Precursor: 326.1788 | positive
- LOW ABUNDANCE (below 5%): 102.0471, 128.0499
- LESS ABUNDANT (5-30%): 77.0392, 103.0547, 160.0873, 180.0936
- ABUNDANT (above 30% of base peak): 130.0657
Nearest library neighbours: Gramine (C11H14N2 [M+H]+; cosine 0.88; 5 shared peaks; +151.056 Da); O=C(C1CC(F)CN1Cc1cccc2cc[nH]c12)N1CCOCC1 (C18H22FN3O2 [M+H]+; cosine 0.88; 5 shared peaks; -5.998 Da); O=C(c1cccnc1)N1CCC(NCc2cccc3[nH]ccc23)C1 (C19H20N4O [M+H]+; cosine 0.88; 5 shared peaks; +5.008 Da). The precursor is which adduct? [M+H]+. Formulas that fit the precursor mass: C10H27N7OS2 (-1.0 ppm), C17H25ClFN3 (-1.8 ppm), C18H20FN5 (+3.8 ppm); 25 CHNOPSFCl formulas within 10 ppm. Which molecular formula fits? C18H20FN5. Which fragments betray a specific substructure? 77.0392 = phenyl. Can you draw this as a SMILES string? N1(c2cccnn2)CC(F)CC1CNCc1cccc2[nH]ccc12. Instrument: Bruker timsTOF Pro 2. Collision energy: 60 eV.
